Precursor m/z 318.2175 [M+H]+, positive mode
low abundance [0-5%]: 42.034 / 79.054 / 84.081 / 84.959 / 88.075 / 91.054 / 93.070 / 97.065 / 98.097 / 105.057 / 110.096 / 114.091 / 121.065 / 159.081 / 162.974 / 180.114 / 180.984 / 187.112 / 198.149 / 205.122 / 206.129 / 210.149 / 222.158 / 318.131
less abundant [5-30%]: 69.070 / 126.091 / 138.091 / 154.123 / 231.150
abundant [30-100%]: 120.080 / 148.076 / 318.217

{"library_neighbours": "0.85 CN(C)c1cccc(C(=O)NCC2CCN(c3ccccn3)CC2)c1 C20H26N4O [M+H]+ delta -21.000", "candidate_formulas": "C18H27N3O2 (-0.3 ppm), C11H27N9S (-2.5 ppm), C15H28FN3O3 (-3.9 ppm); 7 CHNOPSFCl formulas within 5 ppm", "formula": "C18H27N3O2", "fragments": "148.076 C9H10NO+; 138.091 C8H12NO+; 120.080 C8H10N+", "smiles": "CN(C)c1cccc(C(=O)NCC2(N3CCOCC3)CCC2)c1", "instrument": "Orbitrap ID-X", "collision_energy": "NCE 20/45/60 merged"}
